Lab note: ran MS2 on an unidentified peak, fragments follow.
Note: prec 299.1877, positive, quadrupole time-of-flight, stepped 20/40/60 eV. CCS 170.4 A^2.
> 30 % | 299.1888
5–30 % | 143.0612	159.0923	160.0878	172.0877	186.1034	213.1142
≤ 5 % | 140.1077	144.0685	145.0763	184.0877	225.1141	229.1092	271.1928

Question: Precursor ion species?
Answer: [M+H]+
Question: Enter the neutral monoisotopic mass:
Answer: 298.1794
Question: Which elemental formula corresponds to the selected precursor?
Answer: C17H23N4O+
Question: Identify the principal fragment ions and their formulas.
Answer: 186.1034 C11H12N3+, 172.0877 C10H10N3+, 160.0878 C9H10N3+
Question: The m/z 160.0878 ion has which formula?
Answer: C9H10N3+
Question: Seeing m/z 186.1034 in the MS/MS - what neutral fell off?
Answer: C6H11NO
Question: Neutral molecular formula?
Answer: C17H22N4O
Question: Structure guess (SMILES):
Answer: Cc1ccc2ncnc(N3CCNC(=O)C3CC(C)C)c2c1
Question: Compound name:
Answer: 3-(2-methylpropyl)-4-(6-methylquinazolin-4-yl)piperazin-2-one
